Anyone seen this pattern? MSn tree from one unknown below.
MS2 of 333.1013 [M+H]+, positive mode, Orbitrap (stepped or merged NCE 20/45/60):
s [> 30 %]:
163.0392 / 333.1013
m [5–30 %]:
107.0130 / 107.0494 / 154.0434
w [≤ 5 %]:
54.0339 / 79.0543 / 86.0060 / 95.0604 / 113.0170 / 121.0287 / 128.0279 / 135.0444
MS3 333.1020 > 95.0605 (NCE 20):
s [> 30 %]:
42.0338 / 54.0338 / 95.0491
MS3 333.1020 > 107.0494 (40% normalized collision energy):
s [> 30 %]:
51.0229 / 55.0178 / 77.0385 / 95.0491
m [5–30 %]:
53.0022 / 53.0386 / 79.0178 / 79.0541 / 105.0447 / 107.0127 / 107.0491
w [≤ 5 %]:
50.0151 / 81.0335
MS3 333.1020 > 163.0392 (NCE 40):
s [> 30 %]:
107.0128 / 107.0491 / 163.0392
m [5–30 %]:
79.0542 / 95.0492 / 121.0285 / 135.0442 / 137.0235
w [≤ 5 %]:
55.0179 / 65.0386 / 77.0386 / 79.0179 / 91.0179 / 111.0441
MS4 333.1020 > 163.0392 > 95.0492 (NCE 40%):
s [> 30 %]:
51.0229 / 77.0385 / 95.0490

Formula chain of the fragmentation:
C15H17N4O3S+ -(C8H10N4O2S)-> C7H7O+
C15H17N4O3S+ -(C6H10N4S)-> C9H7O3+ -(C3O2)-> C6H7O+
Composition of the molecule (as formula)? C15H16N4O3S. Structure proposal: Cc1nnc(N2CC(NC(=O)c3cccc4c3OCCO4)C2)s1.
